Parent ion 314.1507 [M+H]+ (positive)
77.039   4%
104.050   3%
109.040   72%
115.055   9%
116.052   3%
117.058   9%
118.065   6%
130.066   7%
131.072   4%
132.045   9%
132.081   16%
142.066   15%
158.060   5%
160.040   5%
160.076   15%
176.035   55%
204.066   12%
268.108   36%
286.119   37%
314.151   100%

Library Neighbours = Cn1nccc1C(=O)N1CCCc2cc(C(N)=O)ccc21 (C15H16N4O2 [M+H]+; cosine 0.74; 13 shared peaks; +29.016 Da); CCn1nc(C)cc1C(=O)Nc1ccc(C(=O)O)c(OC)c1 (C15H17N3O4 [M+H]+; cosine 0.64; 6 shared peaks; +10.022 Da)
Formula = C17H19N3O3
Precursor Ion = C17H20N3O3+
Fragments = 286.119 C15H16N3O3+; 268.108 C15H14N3O2+; 204.066 C11H10NO3+; 160.076 C10H10NO+; 142.066 C10H8N+; 132.081 C9H10N+; 132.045 C8H6NO+; 109.040 C5H5N2O+
Groups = ester, amide, benzene ring, pyrazole
Smiles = C(=O)(OCC)c1ccc2c(c1)CCCN2C(=O)c1ccnn1C
Instrument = Bruker timsTOF Pro 2
Collision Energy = 20/40/60 eV combined
Ccs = 180.7
